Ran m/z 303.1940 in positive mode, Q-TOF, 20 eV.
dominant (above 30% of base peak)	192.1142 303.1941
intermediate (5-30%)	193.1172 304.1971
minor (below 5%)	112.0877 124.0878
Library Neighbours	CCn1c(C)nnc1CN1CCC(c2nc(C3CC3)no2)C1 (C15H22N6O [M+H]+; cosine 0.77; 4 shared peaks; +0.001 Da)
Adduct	[M+H]+
Neutral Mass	302.1855
Formula	C15H22N6O
Precursor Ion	C15H23N6O+
Fragments	192.1142 C10H14N3O+
Smiles	CCc1nnc(CN2CCC(c3nc(C4CC4)no3)C2)n1C
